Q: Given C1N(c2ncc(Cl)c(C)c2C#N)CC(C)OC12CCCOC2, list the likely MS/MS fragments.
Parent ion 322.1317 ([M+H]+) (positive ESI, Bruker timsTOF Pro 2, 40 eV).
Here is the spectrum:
MZ=79.0553, ab=4
MZ=97.0654, ab=21
MZ=151.0066, ab=4
MZ=153.0219, ab=5
MZ=168.0332, ab=6
MZ=173.0954, ab=8
MZ=180.0331, ab=53
MZ=181.0533, ab=13
MZ=191.0379, ab=3
MZ=192.0368, ab=3
MZ=193.0450, ab=12
MZ=195.0564, ab=4
MZ=208.0645, ab=100
MZ=220.0645, ab=13
MZ=238.0746, ab=3
Collision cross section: 171.8
